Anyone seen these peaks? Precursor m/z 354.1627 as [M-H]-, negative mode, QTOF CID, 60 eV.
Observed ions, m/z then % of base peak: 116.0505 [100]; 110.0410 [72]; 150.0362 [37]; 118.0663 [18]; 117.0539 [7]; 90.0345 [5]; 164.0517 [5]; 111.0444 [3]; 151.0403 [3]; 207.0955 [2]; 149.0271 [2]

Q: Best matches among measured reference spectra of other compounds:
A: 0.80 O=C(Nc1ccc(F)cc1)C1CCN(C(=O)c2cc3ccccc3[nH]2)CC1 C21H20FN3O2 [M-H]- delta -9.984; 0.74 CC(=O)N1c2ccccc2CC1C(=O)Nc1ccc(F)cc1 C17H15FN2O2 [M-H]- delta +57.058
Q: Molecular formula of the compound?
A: C20H22FN3O2
Q: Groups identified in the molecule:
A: amide; tertiary amine; benzene ring; aryl fluoride
Q: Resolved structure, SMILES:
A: CC(C(=O)N1CCc2ccccc21)N(C)CC(=O)Nc1cccc(F)c1
